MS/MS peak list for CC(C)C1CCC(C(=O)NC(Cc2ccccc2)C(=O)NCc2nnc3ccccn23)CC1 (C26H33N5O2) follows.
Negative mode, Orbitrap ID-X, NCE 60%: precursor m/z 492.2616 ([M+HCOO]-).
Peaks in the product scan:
m/z 118.0401 intensidad 100; m/z 168.1380 intensidad 29; m/z 172.0377 intensidad 16; m/z 261.0888 intensidad 12; m/z 158.0598 intensidad 12; m/z 277.1074 intensidad 11; m/z 173.0455 intensidad 8; m/z 41.9979 intensidad 7; m/z 91.0293 intensidad 4; m/z 131.0491 intensidad 4
